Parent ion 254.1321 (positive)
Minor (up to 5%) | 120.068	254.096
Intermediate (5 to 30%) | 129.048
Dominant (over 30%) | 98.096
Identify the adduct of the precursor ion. [M+H]+
Formula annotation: C12H19N3OS
Peak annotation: 129.048 C5H9N2S+; 98.096 C6H12N+
Compound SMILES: C1(CC)(C(=O)Nc2nc(C)c(C)s2)CCCN1
Which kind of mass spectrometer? Orbitrap ID-X
Which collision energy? NCE 30
